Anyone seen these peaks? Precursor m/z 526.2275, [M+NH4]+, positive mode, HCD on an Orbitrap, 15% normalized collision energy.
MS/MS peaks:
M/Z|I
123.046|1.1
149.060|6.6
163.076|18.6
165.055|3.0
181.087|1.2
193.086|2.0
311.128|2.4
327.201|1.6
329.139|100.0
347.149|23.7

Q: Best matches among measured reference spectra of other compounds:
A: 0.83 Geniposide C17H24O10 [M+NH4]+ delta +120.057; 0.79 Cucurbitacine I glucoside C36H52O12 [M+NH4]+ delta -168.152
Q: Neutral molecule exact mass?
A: 508.1945
Q: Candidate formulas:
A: C15H38ClN8O3PS2 (+0.5 ppm), C25H32O11 (-1.5 ppm), C21H34ClFN4O5S (+2.8 ppm), C32H29ClN2O2 (+3.8 ppm); 183 CHNOPSFCl formulas within 5 ppm
Q: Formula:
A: C25H32O11
Q: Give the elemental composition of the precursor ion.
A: C25H36NO11+
Q: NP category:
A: Shikimates and Phenylpropanoids > Diarylheptanoids
Q: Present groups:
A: ketone, phenol, alcohol, glycoside, benzene ring
Q: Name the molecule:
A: Hirsutanonol5-O-glucoside
Q: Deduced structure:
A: O=C(CCc1ccc(O)c(O)c1)CC(CCc1ccc(O)c(O)c1)OC1OC(CO)C(O)C(O)C1O
Q: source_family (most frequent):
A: Betulaceae
